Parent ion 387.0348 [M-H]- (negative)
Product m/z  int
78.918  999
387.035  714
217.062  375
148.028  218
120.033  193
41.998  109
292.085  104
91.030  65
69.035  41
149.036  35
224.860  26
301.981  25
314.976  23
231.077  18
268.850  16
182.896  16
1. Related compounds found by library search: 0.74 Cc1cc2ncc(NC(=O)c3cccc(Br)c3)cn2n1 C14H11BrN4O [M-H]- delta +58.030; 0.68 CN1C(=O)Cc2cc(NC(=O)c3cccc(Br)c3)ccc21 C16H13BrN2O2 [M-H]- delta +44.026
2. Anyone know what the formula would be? C18H17BrN2O3
3. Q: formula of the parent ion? C18H16BrN2O3-
4. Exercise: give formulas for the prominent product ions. 292.085 C17H12N2O3-; 217.062 C11H9N2O3-; 78.918 Br-; 69.035 C4H5O-; 41.998 CNO-
5. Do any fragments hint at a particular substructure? 78.918 = bromide; 41.998 = cyanate
6. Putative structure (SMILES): COc1cc(NC(=O)c2cccc(Br)c2)ccc1N1CCCC1=O
7. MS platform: Orbitrap ID-X, MSn scans merged into one pseudo-MS2
8. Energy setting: NCE 20/40/45/60 merged
